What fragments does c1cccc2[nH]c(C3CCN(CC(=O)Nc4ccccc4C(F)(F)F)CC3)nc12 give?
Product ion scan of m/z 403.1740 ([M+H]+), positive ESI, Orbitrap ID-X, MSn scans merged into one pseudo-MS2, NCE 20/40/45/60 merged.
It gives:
ProductMz,INTENSITY,label
42.034,16,C2H4N+
68.049,7,C4H6N+
80.049,11,C5H6N+
81.057,10,
94.065,8,C6H8N+
96.081,100,C6H10N+
214.134,45,C13H16N3+
403.174,74,C21H22F3N4O+
